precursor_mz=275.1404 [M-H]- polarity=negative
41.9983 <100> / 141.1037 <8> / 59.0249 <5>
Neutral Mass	276.1474
Formula	C15H20N2O3
Diagnostic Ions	41.9983 = cyanate
Smiles	CC1(C)CCCN1C(=O)NCc1cccc(C(=O)O)c1
Instrument	Orbitrap ID-X
Collision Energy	NCE 60%
